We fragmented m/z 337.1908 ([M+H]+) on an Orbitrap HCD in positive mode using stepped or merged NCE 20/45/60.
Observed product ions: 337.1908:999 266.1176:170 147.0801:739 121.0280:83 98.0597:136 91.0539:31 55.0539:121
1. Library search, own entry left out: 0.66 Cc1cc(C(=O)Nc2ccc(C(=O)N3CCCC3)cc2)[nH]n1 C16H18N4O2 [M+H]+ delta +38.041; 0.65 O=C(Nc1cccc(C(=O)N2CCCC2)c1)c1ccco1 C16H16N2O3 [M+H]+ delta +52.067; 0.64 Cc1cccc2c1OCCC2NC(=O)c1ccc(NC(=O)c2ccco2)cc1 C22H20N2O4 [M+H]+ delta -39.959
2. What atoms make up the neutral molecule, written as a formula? C21H24N2O2
3. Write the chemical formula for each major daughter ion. 266.1176 C17H16NO2+; 147.0801 C10H11O+; 98.0597 C5H8NO+
4. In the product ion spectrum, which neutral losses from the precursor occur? C4H9N (pyrrolidine) to 266.1176
5. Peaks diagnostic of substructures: 91.0539 = benzyl/tropylium
6. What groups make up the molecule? amide; benzene ring; pyrrolidine
7. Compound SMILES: c1cc(C(C)C)ccc1C(=O)Nc1ccc(C(=O)N2CCCC2)cc1
